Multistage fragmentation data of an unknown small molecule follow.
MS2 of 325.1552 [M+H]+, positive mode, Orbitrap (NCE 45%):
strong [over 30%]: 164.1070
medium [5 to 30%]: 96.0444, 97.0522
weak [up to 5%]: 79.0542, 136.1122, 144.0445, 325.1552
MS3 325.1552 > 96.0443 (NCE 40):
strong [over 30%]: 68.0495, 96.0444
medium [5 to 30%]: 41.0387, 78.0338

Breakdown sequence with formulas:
C19H21N2O3+ -(C14H15NO2)-> C5H6NO+
What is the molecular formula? C19H20N2O3. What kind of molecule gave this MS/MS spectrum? Indoles and derivatives / Indolecarboxylic acids and derivatives. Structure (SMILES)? O=C(OC1CC2CC3CC(C1)N2CC3=O)c1c[nH]c2ccccc12. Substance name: dolasetron.
